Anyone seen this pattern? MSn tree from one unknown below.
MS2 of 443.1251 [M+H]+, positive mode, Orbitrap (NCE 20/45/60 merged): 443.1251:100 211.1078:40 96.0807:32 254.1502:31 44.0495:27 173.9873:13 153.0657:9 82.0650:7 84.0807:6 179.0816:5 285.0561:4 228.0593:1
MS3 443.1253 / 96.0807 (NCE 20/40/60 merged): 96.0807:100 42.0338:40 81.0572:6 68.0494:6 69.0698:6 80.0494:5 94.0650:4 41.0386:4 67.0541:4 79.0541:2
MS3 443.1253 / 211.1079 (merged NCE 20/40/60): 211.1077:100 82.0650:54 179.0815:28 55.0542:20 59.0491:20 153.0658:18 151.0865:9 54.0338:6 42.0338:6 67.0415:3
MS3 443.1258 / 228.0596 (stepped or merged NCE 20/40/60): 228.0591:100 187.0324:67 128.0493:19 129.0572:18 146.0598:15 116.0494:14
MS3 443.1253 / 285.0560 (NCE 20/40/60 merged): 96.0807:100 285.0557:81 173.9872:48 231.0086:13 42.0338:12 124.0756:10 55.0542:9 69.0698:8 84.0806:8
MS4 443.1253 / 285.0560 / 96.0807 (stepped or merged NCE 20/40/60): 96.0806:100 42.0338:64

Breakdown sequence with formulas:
C19H25Cl2N4O4+, minus C13H15Cl2N3O4 gives C6H10N+
C19H25Cl2N4O4+, minus C9H10Cl2N2O gives C10H15N2O3+
C19H25Cl2N4O4+, minus C6H10N2O3 gives C13H15Cl2N2O+, minus C7H5Cl2NO gives C6H10N+
FORMULA	C19H24Cl2N4O4
SMILES	COCCN1C(=O)CN(C2CCN(CC(=O)Nc3ccc(Cl)c(Cl)c3)CC2)C1=O
